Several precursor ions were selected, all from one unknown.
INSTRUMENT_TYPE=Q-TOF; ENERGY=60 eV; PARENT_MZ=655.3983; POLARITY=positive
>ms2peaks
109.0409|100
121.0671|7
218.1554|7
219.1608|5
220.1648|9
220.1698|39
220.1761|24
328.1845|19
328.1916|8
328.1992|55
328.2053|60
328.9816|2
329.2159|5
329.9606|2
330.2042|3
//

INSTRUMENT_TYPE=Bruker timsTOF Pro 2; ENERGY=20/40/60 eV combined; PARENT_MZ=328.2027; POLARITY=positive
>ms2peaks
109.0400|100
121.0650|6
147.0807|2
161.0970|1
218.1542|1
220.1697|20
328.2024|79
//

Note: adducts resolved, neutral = 327.1955 from 655.3983 as [2M+H]+; 327.1954 from 328.2027 as [M+H]+.
{"formula": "C19H25N3O2", "fragments": "from the [M+H]+ precursor, 220.1697 C14H22NO+, 121.0650 C8H9O+, 109.0400 C5H5N2O+", "smiles": "COc1ccc(CCC2CCN(C(=O)c3cc(C)n[nH]3)CC2)cc1", "name": "4-[2-(4-methoxyphenyl)ethyl]-1-(3-methyl-1H-pyrazole-5-carbonyl)piperidine"}
